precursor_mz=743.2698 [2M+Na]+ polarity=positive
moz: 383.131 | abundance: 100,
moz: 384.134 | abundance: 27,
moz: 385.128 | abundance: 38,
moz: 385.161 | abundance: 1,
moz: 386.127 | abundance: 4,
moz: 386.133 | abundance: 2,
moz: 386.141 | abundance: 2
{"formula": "C20H22ClFN2O", "rdbe": "10", "instrument": "Bruker timsTOF Pro 2", "collision_energy": "20/40/60 eV combined", "ccs": "261.8"}
